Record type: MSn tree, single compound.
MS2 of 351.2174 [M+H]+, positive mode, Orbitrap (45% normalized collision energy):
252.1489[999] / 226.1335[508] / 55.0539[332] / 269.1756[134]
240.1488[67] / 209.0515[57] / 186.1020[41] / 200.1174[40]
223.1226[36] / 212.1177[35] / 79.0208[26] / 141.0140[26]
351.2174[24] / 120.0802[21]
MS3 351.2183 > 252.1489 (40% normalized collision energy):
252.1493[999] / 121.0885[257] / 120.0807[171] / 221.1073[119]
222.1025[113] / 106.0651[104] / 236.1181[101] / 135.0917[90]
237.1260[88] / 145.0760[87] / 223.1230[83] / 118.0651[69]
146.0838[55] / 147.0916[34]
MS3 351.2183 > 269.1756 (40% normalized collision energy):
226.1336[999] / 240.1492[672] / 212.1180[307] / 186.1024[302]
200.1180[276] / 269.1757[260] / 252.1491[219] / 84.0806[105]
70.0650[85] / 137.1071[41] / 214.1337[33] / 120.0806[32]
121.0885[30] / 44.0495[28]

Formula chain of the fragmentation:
C21H27N4O+ -(C5H9NO)-> C16H18N3+
C21H27N4O+ -(C5H6O)-> C16H21N4+
1. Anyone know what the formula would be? C21H26N4O
2. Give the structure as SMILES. C1CCC1C(=O)N1CCCC(c2ccnc(Nc3ccccc3C)n2)C1
